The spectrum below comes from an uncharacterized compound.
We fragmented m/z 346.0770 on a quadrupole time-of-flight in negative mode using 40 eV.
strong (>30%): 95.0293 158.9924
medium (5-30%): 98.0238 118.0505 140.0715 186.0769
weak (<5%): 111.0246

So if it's [M-H]-, the molecule itself is 346.0770 + 1.0073 = 347.0843 Da.
Mass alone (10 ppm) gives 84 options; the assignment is C14H18FNO6S, error +1.1 ppm, RDBE 6.
Candidate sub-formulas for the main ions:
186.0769 C8H12NO4-, loss of C6H5FO2S
158.9924 C6H4FO2S-, loss of C8H13NO4
140.0715 C7H10NO2-, loss of C7H7FO4S
118.0505 C4H8NO3-, loss of C10H9FO3S
98.0238 C4H4NO2-, loss of C10H13FO4S
95.0293 C6H4F-, loss of C8H13NO6S
The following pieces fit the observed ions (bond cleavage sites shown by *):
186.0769 *C(C)CC(=O)NCC(C)(O)C(=O)O
158.9924 *S(=O)(=O)c1ccc(F)cc1
140.0715 *C(C)CC(=O)NCC(*)(C)O
118.0505 *NCC(C)(O)C(=O)O
The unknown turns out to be 3-[3-(4-fluorobenzenesulfonyl)butanamido]-2-hydroxy-2-methylpropanoic acid; its formula is C14H18FNO6S and its SMILES is CC(CC(=O)NCC(C)(O)C(=O)O)S(=O)(=O)c1ccc(F)cc1.
